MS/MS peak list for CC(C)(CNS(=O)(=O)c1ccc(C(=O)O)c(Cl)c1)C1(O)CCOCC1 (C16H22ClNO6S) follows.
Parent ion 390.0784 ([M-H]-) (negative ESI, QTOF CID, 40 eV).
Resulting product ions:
MAJOR (> 30 %) | 189.9736 [C6H5ClNO2S-]; 310.1106 [C15H20NO4S-]
MODERATE (5–30 %) | 126.0110; 153.9963 [C6H4NO2S-]; 174.9626 [C6H4ClO2S-]; 210.0587 [C10H12NO2S-]; 346.0866 [C15H21ClNO4S-]
MINOR (≤ 5 %) | 170.0020; 233.9623 [C7H5ClNO4S-]
Collision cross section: 188.5
